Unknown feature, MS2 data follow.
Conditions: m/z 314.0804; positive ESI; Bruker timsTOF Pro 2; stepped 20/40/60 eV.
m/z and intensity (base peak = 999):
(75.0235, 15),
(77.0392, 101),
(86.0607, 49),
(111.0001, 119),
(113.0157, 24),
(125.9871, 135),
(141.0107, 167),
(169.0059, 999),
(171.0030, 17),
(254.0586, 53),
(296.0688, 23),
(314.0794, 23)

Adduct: [M+H]+
Neutral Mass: 313.0717
Precursor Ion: C14H17ClNO5+
Fragments: 254.0586 C12H13ClNO3+, 169.0059 C8H6ClO2+, 141.0107 C7H6ClO+, 125.9871 C6H3ClO+, 111.0001 C6H4Cl+, 86.0607 C4H8NO+, 77.0392 C6H5+
Neutral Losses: C2H4O2 (acetic acid) to 254.0586
Diagnostic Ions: 77.0392 = phenyl
Formula: C14H16ClNO5
Rdbe: 7
Groups: carboxylic acid, amide, methoxy, benzene ring, morpholine, aryl chloride
Smiles: COc1cc(C(=O)N2CCOCC2CC(=O)O)ccc1Cl
